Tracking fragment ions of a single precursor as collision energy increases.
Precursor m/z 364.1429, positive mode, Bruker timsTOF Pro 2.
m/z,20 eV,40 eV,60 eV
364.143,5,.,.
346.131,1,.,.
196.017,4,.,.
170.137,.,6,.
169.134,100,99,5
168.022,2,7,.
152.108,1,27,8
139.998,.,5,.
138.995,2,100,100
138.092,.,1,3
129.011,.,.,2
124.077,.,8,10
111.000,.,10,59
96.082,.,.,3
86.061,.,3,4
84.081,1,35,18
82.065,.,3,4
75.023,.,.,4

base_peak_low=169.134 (C9H17N2O+); base_peak_high=138.995 (C7H4ClO+)
Adduct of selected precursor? [M+H]+
Formula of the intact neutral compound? C18H22ClN3O3
Canonical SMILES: O=C(NCC(=O)N1CCC(N2CCCC2=O)CC1)c1cccc(Cl)c1
Substance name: 3-chloro-N-{2-oxo-2-[4-(2-oxopyrrolidin-1-yl)piperidin-1-yl]ethyl}benzamide
